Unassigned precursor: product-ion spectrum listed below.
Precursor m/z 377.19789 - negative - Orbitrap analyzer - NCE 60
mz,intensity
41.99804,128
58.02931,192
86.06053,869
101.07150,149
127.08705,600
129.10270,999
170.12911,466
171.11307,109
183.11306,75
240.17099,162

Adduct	[M-H]-
Neutral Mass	378.2067
Fragments	129.10270 C6H13N2O-, 127.08705 C6H11N2O-, 86.06053 C4H8NO-
Formula	C19H27FN4O3
Rdbe	8
Groups	amide; urea; benzene ring; piperidine; aryl fluoride
Smiles	CC(C)C(=O)NCCNC(=O)C1CCCN(C(=O)Nc2ccccc2F)C1
